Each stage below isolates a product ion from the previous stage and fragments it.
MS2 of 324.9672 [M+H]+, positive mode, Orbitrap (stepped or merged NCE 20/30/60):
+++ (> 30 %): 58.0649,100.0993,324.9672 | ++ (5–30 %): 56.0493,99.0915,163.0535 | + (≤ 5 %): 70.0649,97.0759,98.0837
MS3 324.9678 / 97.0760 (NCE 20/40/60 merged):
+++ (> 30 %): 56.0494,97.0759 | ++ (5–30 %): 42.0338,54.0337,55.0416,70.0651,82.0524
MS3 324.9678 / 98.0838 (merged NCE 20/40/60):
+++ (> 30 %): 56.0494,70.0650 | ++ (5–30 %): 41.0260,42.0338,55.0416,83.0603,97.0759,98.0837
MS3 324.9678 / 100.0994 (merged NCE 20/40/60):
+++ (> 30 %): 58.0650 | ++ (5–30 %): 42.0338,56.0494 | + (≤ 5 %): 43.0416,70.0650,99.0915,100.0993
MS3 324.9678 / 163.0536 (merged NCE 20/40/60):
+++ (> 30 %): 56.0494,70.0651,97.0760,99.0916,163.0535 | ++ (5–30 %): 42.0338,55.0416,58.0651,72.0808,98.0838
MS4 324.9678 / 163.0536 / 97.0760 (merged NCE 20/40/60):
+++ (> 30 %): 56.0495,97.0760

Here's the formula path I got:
C9H14BrN2O2S2+, minus C4H5BrO2S2 gives C5H9N2+
C9H14BrN2O2S2+, minus C4H4BrO2S2 gives C5H10N2+
C9H14BrN2O2S2+, minus C4H2BrO2S2 gives C5H12N2+
C9H14BrN2O2S2+, minus C4H3BrS gives C5H11N2O2S+, minus H2O2S gives C5H9N2+
{"formula": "C9H13BrN2O2S2", "smiles": "CN1CCN(S(=O)(=O)c2ccc(Br)s2)CC1"}
